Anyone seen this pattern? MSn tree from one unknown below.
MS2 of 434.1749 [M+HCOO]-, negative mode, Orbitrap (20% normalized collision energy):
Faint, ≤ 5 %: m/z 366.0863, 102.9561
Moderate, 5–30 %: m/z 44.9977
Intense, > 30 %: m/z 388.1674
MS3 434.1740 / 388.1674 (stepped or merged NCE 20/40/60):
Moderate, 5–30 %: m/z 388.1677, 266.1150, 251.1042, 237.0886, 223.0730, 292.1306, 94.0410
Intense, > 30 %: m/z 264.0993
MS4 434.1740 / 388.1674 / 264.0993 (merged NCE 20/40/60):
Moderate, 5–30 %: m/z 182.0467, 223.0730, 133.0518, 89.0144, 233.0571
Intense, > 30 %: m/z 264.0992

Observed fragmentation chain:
C22H21FN7O2-, minus CH2O2 gives C21H19FN7-, minus C8H9F gives C13H10N7-
Formula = C21H20FN7
Name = ilginatinib
Smiles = c1cc(F)ccc1C(C)Nc1cc(-c2cnn(C)c2)cc(Nc2cnccn2)n1
